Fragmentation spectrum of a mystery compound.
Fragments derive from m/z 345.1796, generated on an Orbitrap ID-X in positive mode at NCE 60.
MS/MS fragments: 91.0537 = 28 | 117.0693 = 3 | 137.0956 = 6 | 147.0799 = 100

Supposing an [M+H]+ ion, M works out to 345.1796 - 1.0073 = 344.1723 Da.
Formula: C19H24N2O4, -3.7 ppm, RDBE 9 (one of 24 candidates at 5 ppm).
Assign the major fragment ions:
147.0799 C10H11O+, loss of C9H14N2O3
117.0693 C9H9+, loss of C10H16N2O4
91.0537 C7H7+, loss of C12H18N2O4; benzyl/tropylium
The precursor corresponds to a C19H24N2O4 species with structure C1CC(N2C(=O)COCC2=O)CCN1C(=O)c1ccc(CCC)cc1.
